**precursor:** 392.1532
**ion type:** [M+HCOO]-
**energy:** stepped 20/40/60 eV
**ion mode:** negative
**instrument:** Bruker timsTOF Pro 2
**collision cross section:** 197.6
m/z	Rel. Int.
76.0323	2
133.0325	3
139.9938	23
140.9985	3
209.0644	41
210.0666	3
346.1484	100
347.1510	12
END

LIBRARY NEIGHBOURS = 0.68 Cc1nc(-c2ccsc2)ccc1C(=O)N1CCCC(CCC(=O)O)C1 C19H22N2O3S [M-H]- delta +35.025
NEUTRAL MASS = 347.1555
FORMULA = C19H25NO3S
NEUTRAL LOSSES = CH2O2 (formic acid from the adduct) to 346.1484
GROUPS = amide, sulfone, benzene ring
NAME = N-({[1,1'-bi(cyclopropane)]-1-yl}methyl)-4-(cyclopentanesulfonyl)benzamide
SMILES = O=C(NCC1(C2CC2)CC1)c1ccc(S(=O)(=O)C2CCCC2)cc1
